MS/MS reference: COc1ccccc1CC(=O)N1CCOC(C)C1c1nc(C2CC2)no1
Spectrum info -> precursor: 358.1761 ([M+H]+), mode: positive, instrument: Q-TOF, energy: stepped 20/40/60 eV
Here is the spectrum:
strong (>30%): 210.1243 [C10H16N3O2+] 121.0651 [C8H9O+] 100.0760 [C5H10NO+] 91.0545 [C7H7+]
medium (5-30%): 358.1757 [C19H24N3O4+] 93.0702 [C7H9+] 82.0656 [C5H8N+]
weak (<5%): 248.1287 [C14H18NO3+] 111.0555 [C5H7N2O+] 72.0810 [C4H10N+] 65.0387 [C5H5+]
